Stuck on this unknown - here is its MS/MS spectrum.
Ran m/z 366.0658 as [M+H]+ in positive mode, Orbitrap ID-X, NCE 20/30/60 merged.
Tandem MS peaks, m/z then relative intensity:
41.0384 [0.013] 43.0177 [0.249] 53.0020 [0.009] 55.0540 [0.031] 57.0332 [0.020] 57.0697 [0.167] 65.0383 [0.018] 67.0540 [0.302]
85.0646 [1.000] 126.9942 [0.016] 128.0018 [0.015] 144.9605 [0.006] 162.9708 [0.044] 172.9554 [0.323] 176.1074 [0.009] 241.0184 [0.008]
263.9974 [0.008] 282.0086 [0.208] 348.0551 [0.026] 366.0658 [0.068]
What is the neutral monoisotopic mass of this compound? 365.0585
Which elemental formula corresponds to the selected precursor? C18H18Cl2NO3+
Annotate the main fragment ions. 282.0086 C13H10Cl2NO2+, 172.9554 C7H3Cl2O+, 85.0646 C5H9O+, 67.0540 C5H7+, 43.0177 C2H3O+
Any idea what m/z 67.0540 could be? C5H7+
Going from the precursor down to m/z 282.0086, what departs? C5H8O
Are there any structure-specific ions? 57.0697 = butyl cation
What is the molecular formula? C18H17Cl2NO3
Unsaturation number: 10
What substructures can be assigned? amide, benzene ring, aryl chloride
Resolved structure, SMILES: O=C(Nc1ccccc1OCC1CCCO1)c1cc(Cl)cc(Cl)c1
Title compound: 3,5-dichloro-N-[2-(tetrahydro-2-furanylmethoxy)phenyl]benzamide
